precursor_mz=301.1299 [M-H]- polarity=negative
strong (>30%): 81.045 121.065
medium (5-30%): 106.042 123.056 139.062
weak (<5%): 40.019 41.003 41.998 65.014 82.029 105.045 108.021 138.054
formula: C15H18N4O3
groups: amide, benzene ring, pyrazole
smiles: CCc1ccc(OCC(=O)NNC(=O)c2cc(C)[nH]n2)cc1
instrument: Orbitrap ID-X
collision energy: NCE 60
